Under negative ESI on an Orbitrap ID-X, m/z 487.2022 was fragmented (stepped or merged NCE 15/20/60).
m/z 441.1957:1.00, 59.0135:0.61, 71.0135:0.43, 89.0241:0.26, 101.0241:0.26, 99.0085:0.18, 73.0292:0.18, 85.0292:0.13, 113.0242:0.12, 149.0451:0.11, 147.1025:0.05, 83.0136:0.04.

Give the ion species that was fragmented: [M+HCOO]-
Neutral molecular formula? C18H34O12
Which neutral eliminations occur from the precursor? CH2O2 (formic acid from the adduct) to 441.1957
Which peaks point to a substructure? 113.0242 = hexuronic-acid or hexose ring fragment, 59.0135 = acetate or sugar cross-ring ion
Molecule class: Fatty acyl glycosides
Can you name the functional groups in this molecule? alcohol; glycoside
Write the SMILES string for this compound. CC(C)C(O)(CO)CCOC1OC(COC2OCC(O)(CO)C2O)C(O)C(O)C1O
